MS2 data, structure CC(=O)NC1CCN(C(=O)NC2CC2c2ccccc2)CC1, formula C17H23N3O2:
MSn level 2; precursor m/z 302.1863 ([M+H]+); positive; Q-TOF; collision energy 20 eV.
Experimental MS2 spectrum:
[169.097,1.000] [C8H13N2O2+]
[302.186,0.359] [C17H24N3O2+]
[127.087,0.352] [C6H11N2O+]
[117.070,0.105] [C9H9+]
[143.118,0.081] [C7H15N2O+]
[99.056,0.032] [C4H7N2O+]
[126.091,0.029] [C7H12NO+]
[84.080,0.022] [C5H10N+]
CCS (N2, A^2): 171.9
